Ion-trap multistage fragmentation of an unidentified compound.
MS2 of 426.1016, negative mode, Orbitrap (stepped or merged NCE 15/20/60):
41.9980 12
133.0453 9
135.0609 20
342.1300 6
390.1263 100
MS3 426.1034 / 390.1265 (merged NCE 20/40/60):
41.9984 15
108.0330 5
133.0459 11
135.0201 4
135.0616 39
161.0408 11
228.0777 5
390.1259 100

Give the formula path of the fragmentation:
C22H18ClFN3O3-, minus ClH gives C22H17FN3O3-
What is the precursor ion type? [M+Cl]-. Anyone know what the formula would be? C22H18FN3O3. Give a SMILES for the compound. NC(=O)c1cccc(Oc2ccc(NC(=O)C3CC3c3ccc(F)cc3)cn2)c1.
